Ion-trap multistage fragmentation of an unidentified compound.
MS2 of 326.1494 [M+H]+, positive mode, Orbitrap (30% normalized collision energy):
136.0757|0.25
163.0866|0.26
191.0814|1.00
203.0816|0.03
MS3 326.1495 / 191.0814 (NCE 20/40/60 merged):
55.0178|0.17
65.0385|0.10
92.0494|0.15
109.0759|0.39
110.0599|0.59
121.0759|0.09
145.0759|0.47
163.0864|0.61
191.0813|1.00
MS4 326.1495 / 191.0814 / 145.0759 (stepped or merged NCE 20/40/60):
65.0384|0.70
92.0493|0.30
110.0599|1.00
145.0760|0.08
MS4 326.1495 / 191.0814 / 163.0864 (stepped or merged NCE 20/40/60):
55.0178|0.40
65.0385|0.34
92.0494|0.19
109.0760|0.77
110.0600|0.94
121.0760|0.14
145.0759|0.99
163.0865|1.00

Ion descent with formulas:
C18H20N3O3+, minus C8H9NO gives C10H11N2O2+, minus CH2O2 gives C9H9N2+
C18H20N3O3+, minus C8H9NO gives C10H11N2O2+, minus CO gives C9H11N2O+
FORMULA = C18H19N3O3
SMILES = COc1ccc(N2CC(C(=O)Nc3cc(C)ccn3)CC2=O)cc1
